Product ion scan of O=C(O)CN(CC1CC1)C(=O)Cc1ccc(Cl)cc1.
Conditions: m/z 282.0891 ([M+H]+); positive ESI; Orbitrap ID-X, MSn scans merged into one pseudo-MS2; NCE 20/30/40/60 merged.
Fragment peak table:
strong (>30%): 55.054 125.015 130.086
medium (5-30%): 42.034 63.023 72.984 76.039 84.081 88.039 89.039 90.046 99.000 282.089
weak (<5%): 60.044 180.984 210.032 228.042
